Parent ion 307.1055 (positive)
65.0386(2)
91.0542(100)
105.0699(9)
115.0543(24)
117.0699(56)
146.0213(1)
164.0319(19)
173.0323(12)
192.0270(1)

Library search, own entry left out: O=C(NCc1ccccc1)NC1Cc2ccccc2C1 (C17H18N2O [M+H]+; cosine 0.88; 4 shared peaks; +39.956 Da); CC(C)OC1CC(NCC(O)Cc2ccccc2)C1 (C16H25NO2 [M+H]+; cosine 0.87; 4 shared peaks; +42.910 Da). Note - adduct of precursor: [M+H]+. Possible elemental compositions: C16H13F3N2O (+0.7 ppm), C13H15ClN6O (-4.5 ppm), C12H20FN2O2PS (+4.9 ppm); 26 CHNOPSFCl formulas within 5 ppm. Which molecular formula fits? C16H13F3N2O. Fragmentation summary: 117.0699 C9H9+; 115.0543 C9H7+; 91.0542 C7H7+. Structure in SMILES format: FC(F)(F)c1ccc(C2=NC(Cc3ccccc3)CO2)nc1. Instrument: Orbitrap ID-X. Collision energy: 60% (normalized).
